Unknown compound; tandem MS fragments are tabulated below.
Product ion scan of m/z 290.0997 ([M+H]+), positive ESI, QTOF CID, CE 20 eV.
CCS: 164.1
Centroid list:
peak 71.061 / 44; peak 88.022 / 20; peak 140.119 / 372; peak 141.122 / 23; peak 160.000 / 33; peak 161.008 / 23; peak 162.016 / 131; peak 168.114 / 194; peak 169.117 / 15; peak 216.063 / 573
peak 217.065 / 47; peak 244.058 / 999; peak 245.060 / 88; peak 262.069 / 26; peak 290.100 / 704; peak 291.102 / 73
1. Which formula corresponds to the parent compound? C11H19N3O2S2
2. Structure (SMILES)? CCCC(Sc1nnc(N(C)C)s1)C(=O)OCC
